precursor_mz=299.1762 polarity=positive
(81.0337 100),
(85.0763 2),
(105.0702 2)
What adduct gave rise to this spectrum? [M+H]+. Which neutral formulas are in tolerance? C18H22N2O2 (+2.7 ppm), C16H27O3P (-2.9 ppm), C17H27ClO2 (-3.5 ppm), C10H26N4O4S (+4.9 ppm), C13H20F2N6 (-9.5 ppm); 23 CHNOPSFCl formulas within 10 ppm. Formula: C18H22N2O2. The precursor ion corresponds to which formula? C18H23N2O2+. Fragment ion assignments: 81.0337 C5H5O+. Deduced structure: O=C(CCc1ccccc1)N1CCN(Cc2ccco2)CC1. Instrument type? Bruker timsTOF Pro 2. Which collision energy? 40 eV. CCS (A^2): 167.8.
